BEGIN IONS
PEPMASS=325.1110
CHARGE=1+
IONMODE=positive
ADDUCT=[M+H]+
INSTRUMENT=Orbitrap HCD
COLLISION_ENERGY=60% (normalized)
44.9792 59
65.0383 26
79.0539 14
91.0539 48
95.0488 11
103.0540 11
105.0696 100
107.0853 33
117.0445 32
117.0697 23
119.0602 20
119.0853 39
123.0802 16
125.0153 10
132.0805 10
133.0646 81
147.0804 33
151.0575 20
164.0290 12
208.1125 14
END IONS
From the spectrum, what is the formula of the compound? C17H16N4OS
Compound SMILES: Cc1ccc(C)c(C(=O)CSc2nnnn2-c2ccccc2)c1
